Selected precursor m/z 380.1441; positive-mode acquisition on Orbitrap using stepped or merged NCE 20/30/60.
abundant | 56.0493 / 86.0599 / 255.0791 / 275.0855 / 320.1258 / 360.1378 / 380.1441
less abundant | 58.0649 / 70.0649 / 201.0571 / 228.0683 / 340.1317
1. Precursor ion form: [M+H]+
2. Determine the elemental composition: C16H16F3N7O
3. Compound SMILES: C1NCCOC1CNc1cc(Nc2cnc(C#N)cn2)ncc1C(F)(F)F
